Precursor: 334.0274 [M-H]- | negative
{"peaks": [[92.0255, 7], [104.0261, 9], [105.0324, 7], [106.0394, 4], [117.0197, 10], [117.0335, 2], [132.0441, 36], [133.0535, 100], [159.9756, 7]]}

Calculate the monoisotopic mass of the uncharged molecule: 335.0341. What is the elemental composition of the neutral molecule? C14H11Cl2N5O. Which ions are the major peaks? 132.0441 C8H6NO-; 117.0197 C5HN4-; 104.0261 C5H2N3-. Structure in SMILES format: N(C(=O)CN(C)c1nccnc1C#N)c1ccc(Cl)c(Cl)c1. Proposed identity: 2-[(3-cyanopyrazin-2-yl)(methyl)amino]-N-(3,4-dichlorophenyl)acetamide. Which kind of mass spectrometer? Bruker timsTOF Pro 2. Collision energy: 60 eV. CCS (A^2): 175.8.
